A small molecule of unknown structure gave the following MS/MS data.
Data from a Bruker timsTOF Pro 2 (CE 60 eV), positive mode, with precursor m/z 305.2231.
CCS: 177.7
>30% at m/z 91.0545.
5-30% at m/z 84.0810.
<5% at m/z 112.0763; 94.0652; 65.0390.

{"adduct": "[M+H]+", "neutral_mass": "304.2151", "precursor_ion": "C18H29N2O2+", "fragments": "112.0763 C6H10NO+; 91.0545 C7H7+; 84.0810 C5H10N+", "diagnostic_ions": "91.0545 = benzyl/tropylium; 84.0810 = tetrahydropyridinium (piperidine type)", "formula": "C18H28N2O2", "rdbe": "6", "groups": "amide; alcohol; tertiary amine; benzene ring; piperidine", "smiles": "CCC(c1ccccc1)N1CCC(C(=O)NCCCO)CC1"}
